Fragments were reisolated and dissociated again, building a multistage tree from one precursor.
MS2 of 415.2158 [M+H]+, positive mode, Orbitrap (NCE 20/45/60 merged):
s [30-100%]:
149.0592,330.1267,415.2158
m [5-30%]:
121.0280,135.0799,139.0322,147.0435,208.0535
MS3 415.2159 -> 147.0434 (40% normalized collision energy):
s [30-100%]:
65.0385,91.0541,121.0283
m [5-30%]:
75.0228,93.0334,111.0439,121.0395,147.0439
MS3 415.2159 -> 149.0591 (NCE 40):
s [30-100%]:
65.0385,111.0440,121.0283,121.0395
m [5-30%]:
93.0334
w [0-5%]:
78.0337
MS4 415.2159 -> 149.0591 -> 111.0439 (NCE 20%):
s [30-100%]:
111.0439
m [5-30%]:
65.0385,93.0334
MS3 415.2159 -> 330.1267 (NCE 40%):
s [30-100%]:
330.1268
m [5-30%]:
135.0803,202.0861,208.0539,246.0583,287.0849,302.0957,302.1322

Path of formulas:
C22H31N4O2S+ -(C13H24N4S)-> C9H7O2+
C22H31N4O2S+ -(C13H22N4S)-> C9H9O2+ -(C3H2)-> C6H7O2+
C22H31N4O2S+ -(C5H11N)-> C17H20N3O2S+
1. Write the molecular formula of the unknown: C22H30N4O2S
2. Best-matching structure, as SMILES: CCOc1ccc(C(=O)N2CCN(c3nc(CN4CCCCC4)cs3)CC2)cc1
3. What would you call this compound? 1-(4-ETHOXYBENZOYL)-4-{4-[(PIPERIDIN-1-YL)METHYL]-1,3-THIAZOL-2-YL}PIPERAZINE
